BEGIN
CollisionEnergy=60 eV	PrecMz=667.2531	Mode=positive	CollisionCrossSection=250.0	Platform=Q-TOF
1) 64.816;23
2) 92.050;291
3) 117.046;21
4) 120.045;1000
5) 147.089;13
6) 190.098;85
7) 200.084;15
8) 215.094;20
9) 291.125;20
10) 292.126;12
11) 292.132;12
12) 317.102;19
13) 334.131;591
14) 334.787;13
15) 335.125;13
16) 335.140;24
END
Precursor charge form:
[2M+H]+
Candidate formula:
C18H15N5O2
Q: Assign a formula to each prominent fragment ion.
334.131 C18H16N5O2+, 92.050 C6H6N+
Molecular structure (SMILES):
c1ccc(-c2noc(-c3cccnc3C)n2)cc1-n1c(C)c[nH]c1=O
